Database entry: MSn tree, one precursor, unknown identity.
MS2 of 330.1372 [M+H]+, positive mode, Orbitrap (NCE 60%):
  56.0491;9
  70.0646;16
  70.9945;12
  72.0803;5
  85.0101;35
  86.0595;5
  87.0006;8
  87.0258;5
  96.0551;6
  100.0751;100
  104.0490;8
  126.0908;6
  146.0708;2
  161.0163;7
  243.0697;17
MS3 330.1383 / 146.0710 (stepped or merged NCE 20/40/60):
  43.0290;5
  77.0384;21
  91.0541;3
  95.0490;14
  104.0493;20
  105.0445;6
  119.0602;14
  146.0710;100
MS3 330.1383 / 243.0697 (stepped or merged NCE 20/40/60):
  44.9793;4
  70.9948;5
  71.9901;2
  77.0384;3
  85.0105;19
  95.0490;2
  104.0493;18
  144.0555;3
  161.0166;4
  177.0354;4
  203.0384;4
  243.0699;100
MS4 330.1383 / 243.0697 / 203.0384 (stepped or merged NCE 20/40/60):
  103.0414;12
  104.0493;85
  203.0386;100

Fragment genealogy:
C16H20N5OS+, minus C4H9NO gives C12H11N4S+, minus C3H4 gives C9H7N4S+
1. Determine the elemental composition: C16H19N5OS
2. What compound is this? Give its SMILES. c1ccc(-c2nnc3sc(CCCN4CCOCC4)nn23)cc1
